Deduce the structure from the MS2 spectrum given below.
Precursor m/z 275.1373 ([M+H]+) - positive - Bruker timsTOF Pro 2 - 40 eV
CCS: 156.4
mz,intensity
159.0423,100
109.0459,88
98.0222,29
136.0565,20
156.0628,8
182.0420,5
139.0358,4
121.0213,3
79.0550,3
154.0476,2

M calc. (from [M+H]+): 275.1373 - 1.0073 = 274.1300 Da
Elemental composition C13H17F3N2O (+2.6 ppm, RDBE 5), picked from 20 formulas within 10 ppm.
Here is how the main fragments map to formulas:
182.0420 C9H6F2NO+, loss of C4H12FN
159.0423 C8H6F3+, loss of C5H12N2O
139.0358 C8H5F2+, loss of C5H13FN2O
121.0213 C3H3F2N2O+, loss of C10H15F
98.0222 C2H3F3N+, loss of C11H15NO
Possible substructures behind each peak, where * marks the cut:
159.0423 *C(c1ccccc1)C(F)(F)F
98.0222 *NC(*)C(F)(F)F
Taken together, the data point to CCC(C)NC(=O)NC(c1ccccc1)C(F)(F)F (C13H17F3N2O).
